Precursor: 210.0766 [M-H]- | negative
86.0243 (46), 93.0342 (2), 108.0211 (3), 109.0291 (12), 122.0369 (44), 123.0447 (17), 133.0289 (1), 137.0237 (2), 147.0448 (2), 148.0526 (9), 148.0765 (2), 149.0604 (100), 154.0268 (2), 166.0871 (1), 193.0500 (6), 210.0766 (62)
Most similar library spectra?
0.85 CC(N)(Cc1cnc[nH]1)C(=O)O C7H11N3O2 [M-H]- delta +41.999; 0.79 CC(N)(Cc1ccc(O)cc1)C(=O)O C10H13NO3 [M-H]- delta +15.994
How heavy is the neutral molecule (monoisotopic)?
211.0845
What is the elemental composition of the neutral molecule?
C10H13NO4
Annotate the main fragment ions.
193.0500 C10H9O4-; 149.0604 C9H9O2-; 148.0526 C9H8O2-; 123.0447 C7H7O2-; 122.0369 C7H6O2-; 109.0291 C6H5O2-; 86.0243 C3H4NO2-
Chemical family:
Phenylpropanoids and polyketides > Phenylpropanoic acids
Detected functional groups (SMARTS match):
carboxylic acid, phenol, primary amine, benzene ring
Q: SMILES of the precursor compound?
CC(N)(Cc1ccc(O)c(O)c1)C(=O)O
Give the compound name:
methyldopa
Instrument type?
Orbitrap ID-X
Energy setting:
merged NCE 20/30/60
